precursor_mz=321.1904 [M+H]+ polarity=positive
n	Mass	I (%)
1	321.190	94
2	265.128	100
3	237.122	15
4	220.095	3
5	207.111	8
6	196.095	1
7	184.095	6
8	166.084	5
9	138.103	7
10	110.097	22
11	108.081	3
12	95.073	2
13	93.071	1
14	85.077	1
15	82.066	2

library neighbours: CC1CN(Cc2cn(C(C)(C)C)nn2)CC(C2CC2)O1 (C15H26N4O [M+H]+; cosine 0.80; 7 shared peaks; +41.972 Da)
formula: C14H23F3N4O
precursor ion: C14H24F3N4O+
fragments: 265.128 C10H16F3N4O+; 184.095 C7H13F3NO+; 166.084 C7H11F3N+; 110.097 C7H12N+
smiles: CC(C)(C)n1cc(CN2CCCC(CO)C2C(F)(F)F)nn1
instrument: Bruker timsTOF Pro 2
collision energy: 20 eV
ccs: 171.5
